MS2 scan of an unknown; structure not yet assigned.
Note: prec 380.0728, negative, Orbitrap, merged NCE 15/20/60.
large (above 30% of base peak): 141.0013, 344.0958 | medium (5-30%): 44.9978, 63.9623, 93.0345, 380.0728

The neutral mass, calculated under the [M+Cl]- assumption, is 380.0728 - 34.9694 = 345.1034 Da.
Mass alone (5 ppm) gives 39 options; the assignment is C18H19NO4S, error -0.2 ppm, RDBE 10.
Fragment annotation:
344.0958 C18H18NO4S-, loss of hydrogen chloride (ClH)
141.0013 C6H5O2S-, loss of C12H14ClNO2
63.9623 O2S-, loss of C18H19ClNO2
Give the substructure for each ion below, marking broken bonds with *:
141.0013 *S(=O)(=O)c1ccccc1
Spectrum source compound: CC(=O)c1cccc(NC(=O)CCCS(=O)(=O)c2ccccc2)c1, C18H19NO4S.
